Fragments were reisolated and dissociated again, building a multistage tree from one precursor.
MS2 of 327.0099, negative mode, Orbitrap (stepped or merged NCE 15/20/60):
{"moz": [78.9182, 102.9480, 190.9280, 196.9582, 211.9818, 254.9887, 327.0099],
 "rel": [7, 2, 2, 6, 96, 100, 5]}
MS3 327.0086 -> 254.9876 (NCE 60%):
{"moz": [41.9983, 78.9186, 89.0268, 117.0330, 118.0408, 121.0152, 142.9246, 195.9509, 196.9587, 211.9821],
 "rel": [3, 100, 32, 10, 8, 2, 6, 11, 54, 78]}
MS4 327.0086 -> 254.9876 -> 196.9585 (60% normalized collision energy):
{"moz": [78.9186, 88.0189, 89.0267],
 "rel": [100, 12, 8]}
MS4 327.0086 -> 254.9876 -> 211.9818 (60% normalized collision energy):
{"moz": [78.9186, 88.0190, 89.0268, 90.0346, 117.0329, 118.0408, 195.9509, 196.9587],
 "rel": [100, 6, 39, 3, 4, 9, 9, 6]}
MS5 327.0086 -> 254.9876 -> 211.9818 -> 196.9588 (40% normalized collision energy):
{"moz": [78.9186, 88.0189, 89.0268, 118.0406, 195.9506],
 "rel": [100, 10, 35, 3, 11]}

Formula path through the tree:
C11H12BrN4O3- -(C3H4O2)-> C8H8BrN4O- -(CHNO)-> C7H7BrN3- -(CH3)-> C6H4BrN3-
Q: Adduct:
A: [M-H]-
Q: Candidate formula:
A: C11H13BrN4O3
Q: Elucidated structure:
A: CC(C)c1nn2cnn(CCC(=O)O)c(=O)c2c1Br
Q: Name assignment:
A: 3-[3-bromo-4-oxo-2-(propan-2-yl)pyrazolo[1,5-d][1,2,4]triazin-5(4H)-yl]propanoic acid
